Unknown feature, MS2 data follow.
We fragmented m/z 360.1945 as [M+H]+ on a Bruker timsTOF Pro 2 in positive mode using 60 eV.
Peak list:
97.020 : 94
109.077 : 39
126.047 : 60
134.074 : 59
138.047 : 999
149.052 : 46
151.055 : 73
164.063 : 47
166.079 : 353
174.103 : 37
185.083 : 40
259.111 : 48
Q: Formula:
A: C17H22FN7O
Q: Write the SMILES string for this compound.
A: Cc1nc(C(=O)N(C)C)nc(N2CCC(Nc3ncc(F)cn3)C2)c1C
Q: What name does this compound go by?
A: 4-[(3R)-3-[(5-fluoropyrimidin-2-yl)amino]pyrrolidin-1-yl]-N,N,5,6-tetramethylpyrimidine-2-carboxamide
